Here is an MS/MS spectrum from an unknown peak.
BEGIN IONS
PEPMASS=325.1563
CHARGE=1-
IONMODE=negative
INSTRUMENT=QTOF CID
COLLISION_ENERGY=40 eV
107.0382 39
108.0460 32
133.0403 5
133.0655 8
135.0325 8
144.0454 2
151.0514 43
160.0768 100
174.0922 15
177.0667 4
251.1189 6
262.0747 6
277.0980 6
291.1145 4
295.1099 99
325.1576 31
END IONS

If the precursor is [M-H]-, then M = 325.1563 + 1.0073 = 326.1636 Da.
Note: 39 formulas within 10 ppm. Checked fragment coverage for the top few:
C12H22N8OS -0.5 ppm, 98%
C19H22N2O3 +1.6 ppm, 96%
C16H23FN2O4 -1.9 ppm, 94%
Coverage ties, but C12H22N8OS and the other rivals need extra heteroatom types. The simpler C19H22N2O3 is right (+1.6 ppm; RDBE 10).
Reading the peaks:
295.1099 C17H15N2O3-, loss of C2H6
160.0768 C10H10NO-, loss of C9H11NO2
151.0514 C7H7N2O2-, loss of C12H14O
108.0460 C6H6NO-, loss of C13H15NO2
107.0382 C6H5NO-, loss of C13H16NO2
Rough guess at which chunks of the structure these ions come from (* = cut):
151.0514 *N(*)C(=O)c1c[nH]c(C)cc1=O
108.0460 *c1c[nH]c(C)cc1=O
107.0382 *c1c[nH]c(C)cc1=O
On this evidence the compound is 5-(6-methoxy-1,3-dimethyl-1,2,3,4-tetrahydroisoquinoline-2-carbonyl)-2-methyl-1,4-dihydropyridin-4-one (C19H22N2O3), SMILES O(C)c1ccc2c(c1)CC(C)N(C(=O)c1c[nH]c(C)cc1=O)C2C.
